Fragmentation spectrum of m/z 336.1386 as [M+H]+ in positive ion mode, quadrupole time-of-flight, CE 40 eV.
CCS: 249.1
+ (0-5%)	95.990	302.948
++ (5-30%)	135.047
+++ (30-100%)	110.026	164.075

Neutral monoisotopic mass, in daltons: 335.1304. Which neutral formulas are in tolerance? C16H21N3O3S (+2.9 ppm), C10H23F2N3O5S (-4.0 ppm), C21H21NOS (-9.1 ppm); 58 CHNOPSFCl formulas within 10 ppm. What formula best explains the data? C16H21N3O3S. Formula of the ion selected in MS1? C16H22N3O3S+. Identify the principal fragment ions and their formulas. 164.075 C6H14NO2S+; 135.047 C5H11O2S+. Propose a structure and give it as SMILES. CC1CCS(=O)(=O)CCN1C(=O)NCCc1cccc(C#N)c1.
